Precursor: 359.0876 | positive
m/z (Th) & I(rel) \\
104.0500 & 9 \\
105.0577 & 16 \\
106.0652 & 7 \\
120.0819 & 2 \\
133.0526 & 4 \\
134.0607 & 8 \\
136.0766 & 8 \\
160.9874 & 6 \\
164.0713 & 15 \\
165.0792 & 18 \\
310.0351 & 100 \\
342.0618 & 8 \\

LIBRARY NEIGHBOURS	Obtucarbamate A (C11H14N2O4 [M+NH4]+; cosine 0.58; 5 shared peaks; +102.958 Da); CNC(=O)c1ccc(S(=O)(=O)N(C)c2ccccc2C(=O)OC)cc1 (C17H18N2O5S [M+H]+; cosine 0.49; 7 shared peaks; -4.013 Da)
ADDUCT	[M+NH4]+
CANDIDATE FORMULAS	C15H13F2NO4S (+1.3 ppm), C12H18Cl2FN3OS (+1.8 ppm), C11H13ClN7O2P (-5.6 ppm); 99 CHNOPSFCl formulas within 10 ppm
FORMULA	C15H13F2NO4S
NAME	methyl 3-(2,4-difluorobenzenesulfonamido)-4-methylbenzoate
SMILES	COC(=O)c1ccc(C)c(NS(=O)(=O)c2ccc(F)cc2F)c1
INSTRUMENT	Bruker timsTOF Pro 2
COLLISION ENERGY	stepped 20/40/60 eV
CCS	176.5
